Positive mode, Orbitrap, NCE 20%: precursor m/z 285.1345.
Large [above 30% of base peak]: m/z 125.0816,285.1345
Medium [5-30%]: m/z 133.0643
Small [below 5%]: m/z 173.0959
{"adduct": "[M+H]+", "candidate_formulas": "C11H21FO7 (+0.3 ppm), C15H16N4O2 (-0.4 ppm), C8H16N10S (-2.8 ppm); 13 CHNOPSFCl formulas within 5 ppm", "formula": "C15H16N4O2", "fragments": "133.0643 C9H9O+, 125.0816 C5H9N4+", "groups": "amide; benzene ring", "smiles": "O=C(Nc1nncn1C1CC1)C1CCOc2ccccc21", "name": "N-(4-cyclopropyl-4H-1,2,4-triazol-3-yl)-3,4-dihydro-2H-1-benzopyran-4-carboxamide"}
